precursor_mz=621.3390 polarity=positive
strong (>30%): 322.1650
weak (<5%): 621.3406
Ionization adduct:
[2M+Na]+
Exact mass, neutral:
299.1746
Determine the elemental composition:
C16H21N5O
MS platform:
Bruker timsTOF Pro 2
Collision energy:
20 eV
CCS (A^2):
264.3
